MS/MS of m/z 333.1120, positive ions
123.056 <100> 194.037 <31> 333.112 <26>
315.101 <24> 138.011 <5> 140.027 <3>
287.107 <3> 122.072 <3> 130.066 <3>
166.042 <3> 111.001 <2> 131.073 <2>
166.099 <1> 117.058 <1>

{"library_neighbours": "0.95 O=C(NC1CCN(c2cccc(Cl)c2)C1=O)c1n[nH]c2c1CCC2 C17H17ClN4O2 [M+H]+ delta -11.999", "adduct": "[M+H]+", "formula": "C16H17ClN4O2", "precursor_ion": "C16H18ClN4O2+", "fragments": "315.101 C16H16ClN4O+; 194.037 C10H9ClNO+; 123.056 C6H7N2O+", "name": "N-[1-(4-chlorophenyl)-2-oxopyrrolidin-3-yl]-1,5-dimethyl-1H-pyrazole-3-carboxamide", "smiles": "C1CC(NC(=O)c2cc(C)n(C)n2)C(=O)N1c1ccc(Cl)cc1", "instrument": "Bruker timsTOF Pro 2", "collision_energy": "stepped 20/40/60 eV", "ccs": "182.2"}
